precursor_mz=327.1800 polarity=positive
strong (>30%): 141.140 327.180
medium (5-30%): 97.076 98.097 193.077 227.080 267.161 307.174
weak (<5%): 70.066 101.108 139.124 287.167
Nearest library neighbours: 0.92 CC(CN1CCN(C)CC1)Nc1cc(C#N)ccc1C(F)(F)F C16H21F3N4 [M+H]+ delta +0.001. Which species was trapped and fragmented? [M+H]+. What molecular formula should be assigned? C16H21F3N4. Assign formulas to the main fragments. 307.174 C16H21F2N4+; 267.161 C16H19N4+; 227.080 C11H10F3N2+; 141.140 C8H17N2+; 97.076 C5H9N2+. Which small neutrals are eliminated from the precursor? FH (hydrogen fluoride) to 307.174. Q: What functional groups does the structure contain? tertiary amine; aniline nitrogen; nitrile; benzene ring; piperazine; trifluoromethyl. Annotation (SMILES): CC(CN1CCN(C)CC1)Nc1ccc(C(F)(F)F)c(C#N)c1. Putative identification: 5-{[1-(4-methylpiperazin-1-yl)propan-2-yl]amino}-2-(trifluoromethyl)benzonitrile. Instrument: Bruker timsTOF Pro 2. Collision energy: 20 eV. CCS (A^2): 173.5.
